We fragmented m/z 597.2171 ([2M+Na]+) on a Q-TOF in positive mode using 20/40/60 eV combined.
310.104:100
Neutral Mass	287.1133
Formula	C14H16F3NO2
